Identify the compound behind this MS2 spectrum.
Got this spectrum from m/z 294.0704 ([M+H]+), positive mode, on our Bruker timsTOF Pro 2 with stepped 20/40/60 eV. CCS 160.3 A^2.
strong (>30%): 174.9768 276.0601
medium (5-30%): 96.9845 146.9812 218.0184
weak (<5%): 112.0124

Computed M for [M+H]+: 294.0704 - 1.0073 = 293.0631
Accurate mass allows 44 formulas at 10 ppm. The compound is C12H14ClF2NO3 (+0.3 ppm, 5 rings plus double bonds).
Explaining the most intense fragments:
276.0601 C12H13ClF2NO2+, loss of water (H2O)
218.0184 C9H7ClF2NO+, loss of C3H8O2
174.9768 C7H2ClF2O+, loss of C5H13NO2
146.9812 C6H2ClF2+, loss of C6H13NO3
Fragment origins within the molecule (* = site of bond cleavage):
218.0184 *CN(C)C(=O)c1cc(F)c(Cl)cc1F
174.9768 *C(=O)c1cc(F)c(Cl)cc1F
146.9812 *c1cc(F)c(Cl)cc1F
Structure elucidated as CN(CC(CO)CO)C(=O)c1cc(F)c(Cl)cc1F; its formula is C12H14ClF2NO3.
